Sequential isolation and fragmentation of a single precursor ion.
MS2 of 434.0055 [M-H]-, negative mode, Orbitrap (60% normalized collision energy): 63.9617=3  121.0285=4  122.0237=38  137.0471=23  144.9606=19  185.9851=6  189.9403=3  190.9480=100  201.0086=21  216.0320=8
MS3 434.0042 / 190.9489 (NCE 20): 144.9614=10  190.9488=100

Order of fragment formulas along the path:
C17H18Cl2NO4S2-, minus C10H13NO4S gives C7H5Cl2S-
Q: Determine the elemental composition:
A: C17H19Cl2NO4S2
Q: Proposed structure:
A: COc1cc(S(=O)(=O)NCCSCc2ccc(Cl)cc2Cl)ccc1OC
